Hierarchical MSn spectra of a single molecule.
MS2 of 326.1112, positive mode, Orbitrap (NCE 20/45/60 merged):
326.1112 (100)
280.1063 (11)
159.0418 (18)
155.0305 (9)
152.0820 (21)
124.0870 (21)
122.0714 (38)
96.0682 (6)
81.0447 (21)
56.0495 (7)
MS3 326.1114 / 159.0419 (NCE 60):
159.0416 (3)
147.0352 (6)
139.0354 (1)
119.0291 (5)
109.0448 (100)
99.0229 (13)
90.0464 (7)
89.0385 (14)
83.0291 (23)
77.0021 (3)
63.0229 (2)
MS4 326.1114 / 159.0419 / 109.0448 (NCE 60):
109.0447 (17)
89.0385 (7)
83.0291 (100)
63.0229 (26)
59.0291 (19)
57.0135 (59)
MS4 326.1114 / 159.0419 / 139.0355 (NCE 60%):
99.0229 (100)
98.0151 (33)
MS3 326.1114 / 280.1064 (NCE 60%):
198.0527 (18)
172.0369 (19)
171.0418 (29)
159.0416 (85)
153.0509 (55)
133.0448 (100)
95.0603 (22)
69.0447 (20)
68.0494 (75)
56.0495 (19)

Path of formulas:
C15H15F3N3O2+, minus C7H9N3O2 gives C8H6F3+, minus CF2 gives C7H6F+
C15H15F3N3O2+, minus C7H9N3O2 gives C8H6F3+, minus FH gives C8H5F2+
C15H15F3N3O2+, minus CH2O2 gives C14H13F3N3+
Determine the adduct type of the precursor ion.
[M+H]+
What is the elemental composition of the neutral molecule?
C15H14F3N3O2
Structure, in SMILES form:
O=C(C(O)c1cccc(C(F)(F)F)c1)N1CCn2ccnc2C1
